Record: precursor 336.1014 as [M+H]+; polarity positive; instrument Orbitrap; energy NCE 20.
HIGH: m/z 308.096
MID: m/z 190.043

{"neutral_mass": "335.0953", "precursor_ion": "C16H14N7S+", "fragments": "190.043 C9H8N3S+", "formula": "C16H13N7S", "rdbe": "14", "groups": "benzene ring, pyridine, thiazole", "smiles": "Cc1cccnc1Nc1nc(-c2cccc(-n3cnnn3)c2)cs1"}
